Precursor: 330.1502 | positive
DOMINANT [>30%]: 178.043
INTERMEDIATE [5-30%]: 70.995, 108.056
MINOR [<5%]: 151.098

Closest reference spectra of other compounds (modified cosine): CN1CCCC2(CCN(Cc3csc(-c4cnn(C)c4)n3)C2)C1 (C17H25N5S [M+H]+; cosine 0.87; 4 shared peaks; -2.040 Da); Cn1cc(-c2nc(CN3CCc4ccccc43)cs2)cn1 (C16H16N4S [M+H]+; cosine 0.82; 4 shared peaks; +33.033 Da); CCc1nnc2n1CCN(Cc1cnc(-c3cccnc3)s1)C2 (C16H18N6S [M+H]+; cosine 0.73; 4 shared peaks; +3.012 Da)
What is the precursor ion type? [M+H]+
MolecularFormula: C15H19N7S
Detected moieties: tertiary amine; piperidine; pyrazole; thiazole
Which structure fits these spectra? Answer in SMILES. Cn1ccc(-c2nc(CN3CCC(c4ncn[nH]4)CC3)cs2)n1
Instrument: Orbitrap ID-X
Energy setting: NCE 45
